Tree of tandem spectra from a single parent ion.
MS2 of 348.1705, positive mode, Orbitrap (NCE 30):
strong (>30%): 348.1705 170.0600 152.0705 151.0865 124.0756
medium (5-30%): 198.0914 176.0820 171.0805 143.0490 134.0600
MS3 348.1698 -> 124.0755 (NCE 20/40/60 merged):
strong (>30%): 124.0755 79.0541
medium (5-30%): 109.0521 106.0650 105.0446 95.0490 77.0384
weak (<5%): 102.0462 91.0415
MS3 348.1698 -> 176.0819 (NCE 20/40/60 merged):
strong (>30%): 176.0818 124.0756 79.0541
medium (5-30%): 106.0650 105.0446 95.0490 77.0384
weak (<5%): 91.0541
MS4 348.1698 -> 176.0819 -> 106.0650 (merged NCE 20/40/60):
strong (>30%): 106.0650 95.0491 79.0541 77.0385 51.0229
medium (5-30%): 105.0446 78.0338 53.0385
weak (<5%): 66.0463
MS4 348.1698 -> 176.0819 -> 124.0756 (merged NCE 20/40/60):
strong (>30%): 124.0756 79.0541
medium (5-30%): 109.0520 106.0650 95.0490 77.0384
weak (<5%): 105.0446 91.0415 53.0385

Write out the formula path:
C21H22N3O2+ -(C12H12O)-> C9H10N3O+ -(C2H2N2O)-> C7H8N+
C21H22N3O2+ -(C12H12O)-> C9H10N3O+ -(C2N2)-> C7H10NO+
Adduct	[M+H]+
Formula	C21H21N3O2
Smiles	CCOc1ccc2ccccc2c1C=NNC(=O)c1ccc(CC)cn1
